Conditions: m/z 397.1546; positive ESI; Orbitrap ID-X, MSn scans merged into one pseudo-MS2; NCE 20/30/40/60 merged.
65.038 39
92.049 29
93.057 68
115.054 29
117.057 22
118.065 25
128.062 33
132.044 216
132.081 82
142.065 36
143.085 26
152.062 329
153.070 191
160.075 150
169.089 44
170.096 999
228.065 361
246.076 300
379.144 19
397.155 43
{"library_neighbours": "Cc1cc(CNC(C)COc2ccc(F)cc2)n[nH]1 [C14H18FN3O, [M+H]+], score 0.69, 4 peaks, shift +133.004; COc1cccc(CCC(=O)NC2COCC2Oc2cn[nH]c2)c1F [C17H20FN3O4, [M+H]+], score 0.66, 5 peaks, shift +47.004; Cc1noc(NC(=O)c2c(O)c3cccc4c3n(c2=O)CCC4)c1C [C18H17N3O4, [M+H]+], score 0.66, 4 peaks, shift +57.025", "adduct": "[M+H]+", "candidate_formulas": "C25H20N2O3 (-0.2 ppm), C9H24Cl2F2N10O (-1.6 ppm), C14H28ClF3N2O3S (+3.0 ppm); 70 CHNOPSFCl formulas within 5 ppm", "formula": "C25H20N2O3", "fragments": "228.065 C13H10NO3+, 170.096 C12H12N+, 153.070 C12H9+, 152.062 C12H8+, 132.044 C8H6NO+", "groups": "amide, benzene ring, pyridine", "smiles": "O=C(Nc1ccccc1-c1ccccc1)c1c(O)c2cccc3c2n(c1=O)CCC3"}
